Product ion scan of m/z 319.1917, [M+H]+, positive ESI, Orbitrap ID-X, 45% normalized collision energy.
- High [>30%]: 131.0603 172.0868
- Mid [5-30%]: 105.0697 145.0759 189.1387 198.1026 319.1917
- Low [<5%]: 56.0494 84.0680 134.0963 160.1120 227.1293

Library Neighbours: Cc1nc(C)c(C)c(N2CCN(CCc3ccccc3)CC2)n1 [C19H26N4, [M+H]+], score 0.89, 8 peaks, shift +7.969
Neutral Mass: 318.1844
Formula: C20H22N4
Fragments: 198.1026 C12H12N3+, 189.1387 C12H17N2+, 172.0868 C10H10N3+, 131.0603 C8H7N2+, 105.0697 C8H9+
Rdbe: 12
Smiles: c1ccc(CCN2CCN(c3ncnc4ccccc34)CC2)cc1
Name: 4-[4-(2-phenylethyl)piperazin-1-yl]quinazoline
